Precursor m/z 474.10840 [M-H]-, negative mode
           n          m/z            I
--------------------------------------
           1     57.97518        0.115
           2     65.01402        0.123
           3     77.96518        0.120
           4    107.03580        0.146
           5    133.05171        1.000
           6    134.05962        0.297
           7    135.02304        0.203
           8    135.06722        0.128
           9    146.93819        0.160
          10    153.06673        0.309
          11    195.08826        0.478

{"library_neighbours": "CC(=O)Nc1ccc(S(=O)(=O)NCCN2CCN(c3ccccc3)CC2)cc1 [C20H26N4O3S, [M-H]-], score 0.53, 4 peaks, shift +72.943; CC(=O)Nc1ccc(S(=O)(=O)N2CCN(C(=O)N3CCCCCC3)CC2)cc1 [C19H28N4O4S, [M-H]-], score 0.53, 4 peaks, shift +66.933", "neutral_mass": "475.1160", "formula": "C18H23F2N5O4S2", "rdbe": "9", "smiles": "CC(Nc1cc(NS(=O)(=O)N2CCC2)nc(SCc2cccc(F)c2F)n1)C(O)CO", "instrument": "Orbitrap ID-X", "collision_energy": "45% (normalized)"}
